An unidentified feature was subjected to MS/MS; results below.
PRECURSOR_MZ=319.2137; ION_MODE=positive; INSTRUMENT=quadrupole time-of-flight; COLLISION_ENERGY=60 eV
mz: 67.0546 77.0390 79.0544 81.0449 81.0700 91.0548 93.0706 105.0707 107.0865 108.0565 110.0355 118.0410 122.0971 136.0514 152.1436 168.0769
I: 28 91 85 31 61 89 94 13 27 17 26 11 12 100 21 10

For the [M+H]+ case the neutral comes to 319.2137 - 1.0073 = 318.2064 Da.
Within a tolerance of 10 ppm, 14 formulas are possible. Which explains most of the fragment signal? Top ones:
C10H26N10S +0.5 ppm, 85%
C17H26N4O2 +2.7 ppm, 100%
C12H24F2N8 -8.7 ppm, 85%
Formula C17H26N4O2 matches the most product ion signal (+2.7 ppm, 7 rings plus double bonds).
Peak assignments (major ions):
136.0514 C6H6N3O+, loss of C11H21NO
93.0706 C7H9+, loss of C10H18N4O2
91.0548 C7H7+, loss of C10H20N4O2
81.0700 C6H9+, loss of C11H18N4O2
81.0449 C4H5N2+, loss of C13H22N2O2
79.0544 C6H7+, loss of C11H20N4O2
77.0390 C6H5+, loss of C11H22N4O2
The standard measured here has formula C17H26N4O2 and structure COCCn1ccc(NC(=O)N2CCCC3(CC=CCC3)C2)n1.
